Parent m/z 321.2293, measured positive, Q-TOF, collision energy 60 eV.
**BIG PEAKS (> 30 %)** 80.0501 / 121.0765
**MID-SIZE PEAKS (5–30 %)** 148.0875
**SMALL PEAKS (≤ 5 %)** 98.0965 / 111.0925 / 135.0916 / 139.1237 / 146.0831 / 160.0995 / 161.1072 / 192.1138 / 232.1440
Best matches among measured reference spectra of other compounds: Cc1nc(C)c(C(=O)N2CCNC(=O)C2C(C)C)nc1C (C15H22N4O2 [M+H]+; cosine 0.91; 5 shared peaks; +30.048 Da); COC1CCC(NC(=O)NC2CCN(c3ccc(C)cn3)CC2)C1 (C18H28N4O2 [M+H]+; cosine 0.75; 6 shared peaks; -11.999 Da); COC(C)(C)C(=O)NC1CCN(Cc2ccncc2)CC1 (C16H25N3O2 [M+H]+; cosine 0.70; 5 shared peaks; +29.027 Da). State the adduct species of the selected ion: [M+H]+. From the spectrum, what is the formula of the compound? C17H28N4O2. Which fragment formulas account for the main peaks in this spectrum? 148.0875 C8H10N3+; 121.0765 C7H9N2+; 80.0501 C5H6N+. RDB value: 6. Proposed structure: Cc1nc(C)c(C(=O)N2CCN(CC(C)(C)O)C(C)C2)nc1C.
